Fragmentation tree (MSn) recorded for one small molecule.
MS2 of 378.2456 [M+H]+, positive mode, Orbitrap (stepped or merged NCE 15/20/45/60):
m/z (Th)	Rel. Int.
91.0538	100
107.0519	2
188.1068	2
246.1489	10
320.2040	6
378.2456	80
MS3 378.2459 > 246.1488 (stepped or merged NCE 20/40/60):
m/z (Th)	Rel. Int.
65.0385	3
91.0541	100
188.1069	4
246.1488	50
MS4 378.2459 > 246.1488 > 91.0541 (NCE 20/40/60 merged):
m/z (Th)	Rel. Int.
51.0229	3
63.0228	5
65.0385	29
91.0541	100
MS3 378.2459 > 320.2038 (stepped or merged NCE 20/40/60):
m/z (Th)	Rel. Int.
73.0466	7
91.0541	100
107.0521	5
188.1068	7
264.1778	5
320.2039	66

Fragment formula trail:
C21H36NO3Si+ -(C6H16OSi)-> C15H20NO2+ -(C8H13NO2)-> C7H7+
C21H36NO3Si+ -(C3H6O)-> C18H30NO2Si+
1. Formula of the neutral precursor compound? C21H35NO3Si
2. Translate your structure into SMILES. CC1(C)OC2CN(Cc3ccccc3)C(CO[Si](C)(C)C(C)(C)C)C2O1
